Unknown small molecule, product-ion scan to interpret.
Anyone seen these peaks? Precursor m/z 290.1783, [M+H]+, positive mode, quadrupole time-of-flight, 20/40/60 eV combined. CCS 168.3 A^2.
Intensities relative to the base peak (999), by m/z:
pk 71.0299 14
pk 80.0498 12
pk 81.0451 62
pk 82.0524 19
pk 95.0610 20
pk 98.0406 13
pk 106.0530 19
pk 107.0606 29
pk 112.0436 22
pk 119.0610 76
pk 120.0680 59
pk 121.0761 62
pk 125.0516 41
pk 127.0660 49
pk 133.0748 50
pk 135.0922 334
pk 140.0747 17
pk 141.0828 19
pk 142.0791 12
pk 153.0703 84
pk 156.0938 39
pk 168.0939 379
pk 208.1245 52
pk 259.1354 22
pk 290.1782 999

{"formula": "C15H20FN5", "smiles": "c1(N(C)CC2CCc3nccn3C2)ncnc(CC)c1F"}
